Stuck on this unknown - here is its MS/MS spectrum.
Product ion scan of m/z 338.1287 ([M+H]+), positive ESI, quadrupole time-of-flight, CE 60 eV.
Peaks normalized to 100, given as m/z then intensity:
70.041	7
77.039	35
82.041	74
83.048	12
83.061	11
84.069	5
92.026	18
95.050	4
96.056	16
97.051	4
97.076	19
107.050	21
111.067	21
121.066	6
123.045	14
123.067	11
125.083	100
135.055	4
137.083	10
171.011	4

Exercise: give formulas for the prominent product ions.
125.083 C5H9N4+; 82.041 C3H4N3+; 77.039 C6H5+
Which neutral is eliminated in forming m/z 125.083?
C9H11NO3S
Which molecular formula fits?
C14H19N5O3S
Inferred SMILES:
COc1ccc(S(=O)(=O)N2CCN(Cc3nc[nH]n3)CC2)cc1
Name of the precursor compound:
1-(4-methoxybenzenesulfonyl)-4-[(1H-1,2,4-triazol-3-yl)methyl]piperazine
